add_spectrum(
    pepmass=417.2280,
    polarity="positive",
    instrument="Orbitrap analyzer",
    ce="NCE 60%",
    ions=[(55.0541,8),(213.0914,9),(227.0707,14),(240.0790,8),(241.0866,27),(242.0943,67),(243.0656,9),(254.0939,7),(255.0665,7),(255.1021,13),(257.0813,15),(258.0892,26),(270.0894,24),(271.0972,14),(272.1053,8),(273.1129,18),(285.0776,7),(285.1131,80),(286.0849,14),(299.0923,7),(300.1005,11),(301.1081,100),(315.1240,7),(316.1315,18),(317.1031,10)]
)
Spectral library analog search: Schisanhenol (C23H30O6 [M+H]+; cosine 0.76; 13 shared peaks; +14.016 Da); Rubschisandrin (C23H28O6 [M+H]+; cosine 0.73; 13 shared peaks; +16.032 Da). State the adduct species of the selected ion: [M+H]+. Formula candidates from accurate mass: C17H32N6O4S (+0.4 ppm), C15H34FN4O6P (+1.7 ppm), C24H32O6 (+2.0 ppm), C18H33N4O5P (+4.5 ppm); 48 CHNOPSFCl formulas within 5 ppm. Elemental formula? C24H32O6. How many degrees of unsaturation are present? 9. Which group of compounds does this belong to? Tannins / Hydrolyzable tannins. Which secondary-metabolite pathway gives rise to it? Shikimates and Phenylpropanoids > Lignans > Dibenzocyclooctadienes lignans. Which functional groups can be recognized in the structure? methoxy; benzene ring. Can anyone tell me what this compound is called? schisandrin A. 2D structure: COc1cc2c(c(OC)c1OC)-c1c(cc(OC)c(OC)c1OC)CC(C)C(C)C2. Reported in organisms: Schisandra chinensis, Schisandra rubriflora, Schisandra sphenanthera and others.
